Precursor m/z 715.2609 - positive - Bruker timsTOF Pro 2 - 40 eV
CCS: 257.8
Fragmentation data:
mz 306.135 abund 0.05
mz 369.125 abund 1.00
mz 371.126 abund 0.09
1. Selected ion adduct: [2M+Na]+
2. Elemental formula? C18H22N2O3S
3. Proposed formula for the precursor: C36H44N4NaO6S2+
